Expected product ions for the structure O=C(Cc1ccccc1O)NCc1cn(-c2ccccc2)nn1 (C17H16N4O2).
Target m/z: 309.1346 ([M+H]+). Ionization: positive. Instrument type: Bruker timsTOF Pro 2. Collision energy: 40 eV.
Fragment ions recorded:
m/z:
77.039 79.055 103.055 104.050 107.050 128.050 130.066
Relative:
13 3 15 2 30 4 100
ann:
[C6H5+] [C6H7+] [C8H7+] [C7H6N+] [C7H7O+] [C9H6N+] [C9H8N+]
CCS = 176.6
